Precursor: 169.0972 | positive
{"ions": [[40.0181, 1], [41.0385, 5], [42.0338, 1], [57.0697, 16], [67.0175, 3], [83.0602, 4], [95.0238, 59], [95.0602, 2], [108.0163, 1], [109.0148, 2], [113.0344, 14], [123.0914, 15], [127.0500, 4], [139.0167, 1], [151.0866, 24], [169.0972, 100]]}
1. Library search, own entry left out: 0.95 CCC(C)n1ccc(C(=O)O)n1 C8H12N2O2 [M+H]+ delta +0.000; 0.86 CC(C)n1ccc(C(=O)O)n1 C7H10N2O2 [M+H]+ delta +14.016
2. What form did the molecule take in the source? [M+H]+
3. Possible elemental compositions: C8H12N2O2 (+0.3 ppm)
4. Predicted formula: C8H12N2O2
5. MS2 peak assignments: 151.0866 C8H11N2O+; 127.0500 C5H7N2O2+; 123.0914 C7H11N2+; 113.0344 C4H5N2O2+; 95.0238 C4H3N2O+; 83.0602 C4H7N2+; 57.0697 C4H9+; 41.0385 C3H5+
6. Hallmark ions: 57.0697 = butyl cation
7. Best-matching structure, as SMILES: CC(C)Cn1ccc(C(=O)O)n1
8. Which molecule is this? 1-ISOBUTYL-1H-PYRAZOLE-3-CARBOXYLIC ACID
9. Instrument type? Orbitrap ID-X
10. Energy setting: stepped or merged NCE 20/30/60
